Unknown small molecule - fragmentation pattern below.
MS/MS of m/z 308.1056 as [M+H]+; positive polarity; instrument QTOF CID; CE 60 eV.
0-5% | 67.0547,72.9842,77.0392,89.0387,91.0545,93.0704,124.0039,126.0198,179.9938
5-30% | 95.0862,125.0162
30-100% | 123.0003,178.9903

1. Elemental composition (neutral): C16H18ClNO3
2. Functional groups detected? amide; alcohol; benzene ring; furan; aryl chloride
3. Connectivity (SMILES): O=C(NCC1(CO)CCCC1)c1cc2cc(Cl)ccc2o1
4. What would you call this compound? 5-chloro-N-{[1-(hydroxymethyl)cyclopentyl]methyl}-1-benzofuran-2-carboxamide
